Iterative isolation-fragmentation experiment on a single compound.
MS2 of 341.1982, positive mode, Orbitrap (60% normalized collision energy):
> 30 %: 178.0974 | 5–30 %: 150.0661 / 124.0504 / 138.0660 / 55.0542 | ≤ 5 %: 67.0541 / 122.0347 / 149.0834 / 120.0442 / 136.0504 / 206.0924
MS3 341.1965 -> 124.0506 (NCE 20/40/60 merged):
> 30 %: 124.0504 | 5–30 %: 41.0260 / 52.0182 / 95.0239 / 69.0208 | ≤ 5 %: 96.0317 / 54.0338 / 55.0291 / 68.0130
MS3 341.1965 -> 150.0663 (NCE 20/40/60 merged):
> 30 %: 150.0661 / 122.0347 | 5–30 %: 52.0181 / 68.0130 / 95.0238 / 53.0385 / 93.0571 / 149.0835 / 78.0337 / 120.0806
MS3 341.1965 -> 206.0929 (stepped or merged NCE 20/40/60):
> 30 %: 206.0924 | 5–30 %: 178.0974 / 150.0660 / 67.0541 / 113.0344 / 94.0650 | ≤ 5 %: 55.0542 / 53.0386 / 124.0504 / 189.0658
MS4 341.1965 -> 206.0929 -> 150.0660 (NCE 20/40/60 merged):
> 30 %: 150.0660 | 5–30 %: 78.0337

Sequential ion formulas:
C19H25N4O2+ -(C14H19NO)-> C5H6N3O+
C19H25N4O2+ -(C12H17NO)-> C7H8N3O+
C19H25N4O2+ -(C9H13N)-> C10H12N3O2+ -(C3H4O)-> C7H8N3O+
1. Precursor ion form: [M+H]+
2. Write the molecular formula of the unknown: C19H24N4O2
3. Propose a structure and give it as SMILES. C1C(C(=O)Nc2cccc(C(C)C)c2)CCCN1c1cn[nH]c(=O)c1
4. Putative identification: 1-(6-OXO-1,6-DIHYDROPYRIDAZIN-4-YL)-N-[3-(PROPAN-2-YL)PHENYL]PIPERIDINE-3-CARBOXAMIDE
